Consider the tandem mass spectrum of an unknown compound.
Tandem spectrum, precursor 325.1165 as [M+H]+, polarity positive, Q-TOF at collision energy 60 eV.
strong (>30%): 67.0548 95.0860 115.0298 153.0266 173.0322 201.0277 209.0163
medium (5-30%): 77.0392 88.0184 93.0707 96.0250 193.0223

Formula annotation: C16H15F3N2O2. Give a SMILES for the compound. O=C(Nc1cccc2oc(C(F)(F)F)nc12)C(C1CC1)C1CC1.
